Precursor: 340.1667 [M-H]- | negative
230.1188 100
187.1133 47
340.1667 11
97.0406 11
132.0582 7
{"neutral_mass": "341.1739", "candidate_formulas": "C19H23N3O3 (+0.1 ppm), C16H24FN3O4 (-3.2 ppm), C12H28FN5OS2 (+6.0 ppm), C17H20FN7 (-7.2 ppm), C11H24FN5O6 (+8.5 ppm); 42 CHNOPSFCl formulas within 10 ppm", "formula": "C19H23N3O3", "fragments": "230.1188 C14H16NO2-; 187.1133 C13H15O-; 97.0406 C4H5N2O-", "smiles": "Cc1noc(CCNC(=O)C2CC23CC(C)(C)Oc2ccccc23)n1", "instrument": "Bruker timsTOF Pro 2", "collision_energy": "20/40/60 eV combined", "ccs": "188.1"}
